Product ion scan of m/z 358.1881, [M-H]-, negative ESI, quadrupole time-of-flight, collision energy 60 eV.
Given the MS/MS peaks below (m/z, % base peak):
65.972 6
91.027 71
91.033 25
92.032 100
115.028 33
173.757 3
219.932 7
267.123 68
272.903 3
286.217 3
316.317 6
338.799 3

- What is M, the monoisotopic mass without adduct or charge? 359.1957
- formula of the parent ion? C18H24N5O3-
- Formula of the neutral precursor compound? C18H25N5O3
- Rings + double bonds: 9
- Which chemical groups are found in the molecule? amide, methoxy, pyrrolidine, pyrazole
- Predicted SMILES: COC1CC(c2nnc(C)o2)N(C(=O)c2cc(C3CCCCC3)n[nH]2)C1
